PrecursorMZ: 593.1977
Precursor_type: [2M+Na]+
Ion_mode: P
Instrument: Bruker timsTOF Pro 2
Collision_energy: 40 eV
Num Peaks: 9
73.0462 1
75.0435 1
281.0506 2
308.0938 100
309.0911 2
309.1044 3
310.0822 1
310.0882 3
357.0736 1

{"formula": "C13H19NO4S", "fragments": "308.0938 C13H19NNaO4S+", "smiles": "CCOc1ccc(S(=O)(=O)NCC2CCCO2)cc1"}
